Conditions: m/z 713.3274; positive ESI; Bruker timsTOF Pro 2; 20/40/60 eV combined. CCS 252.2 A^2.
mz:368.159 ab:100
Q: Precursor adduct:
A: [2M+Na]+
Q: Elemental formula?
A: C18H23N3O4
